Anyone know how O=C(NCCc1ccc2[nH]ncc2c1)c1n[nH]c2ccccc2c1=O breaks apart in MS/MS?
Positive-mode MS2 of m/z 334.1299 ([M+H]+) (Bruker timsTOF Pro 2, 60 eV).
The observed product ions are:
m/z 90.0344[100]|145.0766[93] "C9H9N2+"|145.0403[89] "C8H5N2O+"|91.0548[88] "C7H7+"|118.0656[68]|117.0578[63]|117.0448[50] "C7H5N2+"|89.0392[32]|128.0500[31] "C9H6N+"|119.0628[17] "C7H7N2+"|144.0691[16] "C9H8N2+"|116.0499[13] "C8H6N+"|101.0392[9]|92.0502[5]|115.0549[5]|143.0610[4] "C9H7N2+"|133.0768[4] "C8H9N2+".
Collision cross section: 176.7
